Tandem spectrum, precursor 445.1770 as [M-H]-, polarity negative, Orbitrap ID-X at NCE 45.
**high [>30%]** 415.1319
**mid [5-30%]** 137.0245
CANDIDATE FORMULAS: C26H26N2O5 (+0.2 ppm), C12H29ClFN10O3P (+1.9 ppm), C15H28F2N4O9 (+4.1 ppm); 97 CHNOPSFCl formulas within 5 ppm
FORMULA: C26H26N2O5
NAME: N-(1-benzoyl-1,2,3,4-tetrahydroquinolin-6-yl)-3,4,5-trimethoxybenzamide
SMILES: COc1cc(C(=O)Nc2ccc3c(c2)CCCN3C(=O)c2ccccc2)cc(OC)c1OC
